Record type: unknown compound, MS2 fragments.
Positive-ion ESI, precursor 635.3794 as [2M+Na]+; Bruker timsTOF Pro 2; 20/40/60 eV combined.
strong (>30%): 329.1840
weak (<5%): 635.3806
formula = C17H26N2O3
smiles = COC1CCCCC1NC(=O)NC(CCO)c1ccccc1
